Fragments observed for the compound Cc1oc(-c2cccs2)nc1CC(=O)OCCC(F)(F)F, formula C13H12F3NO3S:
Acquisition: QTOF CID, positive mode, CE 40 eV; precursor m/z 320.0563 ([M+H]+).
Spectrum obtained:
77.020:2[C3H3F2+] 110.006:50 110.990:4 178.032:100[C9H8NOS+]
Collision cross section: 168.2
